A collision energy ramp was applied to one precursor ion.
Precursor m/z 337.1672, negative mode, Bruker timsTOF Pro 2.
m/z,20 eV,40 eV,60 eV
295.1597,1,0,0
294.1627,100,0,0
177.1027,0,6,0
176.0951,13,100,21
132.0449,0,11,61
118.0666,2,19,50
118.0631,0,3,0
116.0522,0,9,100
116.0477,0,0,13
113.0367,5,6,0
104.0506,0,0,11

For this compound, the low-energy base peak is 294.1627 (C18H20N3O-) and the high-energy base peak is 116.0522 (C8H6N-).
The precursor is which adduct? [M-H]-. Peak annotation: 294.1627 C18H20N3O-, 176.0951 C10H12N2O-, 118.0666 C8H8N-, 116.0522 C8H6N-, 116.0477 C3H6N3O2-, 104.0506 C7H6N-. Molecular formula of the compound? C19H22N4O2. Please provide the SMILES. C(C)(NC(N)=O)C(=O)Nc1ccc(CN2CCc3ccccc32)cc1.
